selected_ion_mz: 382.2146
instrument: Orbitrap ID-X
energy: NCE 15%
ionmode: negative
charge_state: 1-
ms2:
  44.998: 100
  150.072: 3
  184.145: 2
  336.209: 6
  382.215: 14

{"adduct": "[M+HCOO]-", "candidate_formulas": "C18H28FN3O2 (-0.5 ppm), C13H29ClFN7 (+2.1 ppm), C21H27N3O (+2.9 ppm), C15H29F2N3O3 (-3.9 ppm), C11H25F2N9O (+4.1 ppm); 9 CHNOPSFCl formulas within 5 ppm", "formula": "C18H28FN3O2", "neutral_losses": "CH2O2 (formic acid from the adduct) to 336.209", "groups": "alcohol; tertiary amine; urea; benzene ring; piperidine; aryl fluoride", "smiles": "CCN1CCCCC1CNC(=O)NCC(CO)c1ccc(F)cc1"}
